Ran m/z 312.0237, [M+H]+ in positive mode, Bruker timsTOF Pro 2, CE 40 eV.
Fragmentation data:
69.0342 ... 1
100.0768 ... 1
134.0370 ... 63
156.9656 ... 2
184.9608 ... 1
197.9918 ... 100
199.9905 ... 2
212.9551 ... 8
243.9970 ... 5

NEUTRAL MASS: 311.0157
PRECURSOR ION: C13H15BrNO3+
FRAGMENTS: 243.9970 C9H11BrNO2+; 212.9551 C8H6BrO2+; 197.9918 C8H9BrN+; 134.0370 C8H6O2+
FORMULA: C13H14BrNO3
RDBE: 7
GROUPS: carboxylic acid; amide; benzene ring; aryl bromide
SMILES: CN(C(=O)C1CC1)C(C(=O)O)c1cccc(Br)c1
